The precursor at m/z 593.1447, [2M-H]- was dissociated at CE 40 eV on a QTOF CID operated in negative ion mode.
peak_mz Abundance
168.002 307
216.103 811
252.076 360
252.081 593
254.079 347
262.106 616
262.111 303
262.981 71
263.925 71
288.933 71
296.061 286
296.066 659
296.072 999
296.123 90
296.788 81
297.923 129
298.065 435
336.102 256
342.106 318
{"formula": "C14H16ClNO4", "fragments": "216.103 C13H14NO2-", "groups": "carboxylic acid, amide, benzene ring, aryl chloride", "smiles": "CC(OCC1CC1)C(=O)Nc1ccc(Cl)c(C(=O)O)c1", "name": "2-chloro-5-[2-(cyclopropylmethoxy)propanamido]benzoic acid"}
